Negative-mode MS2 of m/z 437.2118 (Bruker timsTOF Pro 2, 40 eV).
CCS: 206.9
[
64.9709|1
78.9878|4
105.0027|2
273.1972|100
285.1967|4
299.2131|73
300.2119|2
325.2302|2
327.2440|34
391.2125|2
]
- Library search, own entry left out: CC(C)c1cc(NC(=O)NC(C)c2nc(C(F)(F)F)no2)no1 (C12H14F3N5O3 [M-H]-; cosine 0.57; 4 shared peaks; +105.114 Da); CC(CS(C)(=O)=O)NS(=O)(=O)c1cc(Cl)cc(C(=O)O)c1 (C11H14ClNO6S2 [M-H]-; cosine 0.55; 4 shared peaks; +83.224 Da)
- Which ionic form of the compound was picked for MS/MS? [M+HCOO]-
- Possible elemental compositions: C21H32N2O3S (+0.6 ppm), C21H29FN2O4 (+6.3 ppm), C24H28N2O3 (+9.2 ppm); 64 CHNOPSFCl formulas within 10 ppm
- What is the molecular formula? C21H32N2O3S
- Ion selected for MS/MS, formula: C22H33N2O5S-
- SMILES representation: CC(C)(C)c1ccc(C2(NC(=O)CN3CCS(=O)(=O)CC3)CCCC2)cc1
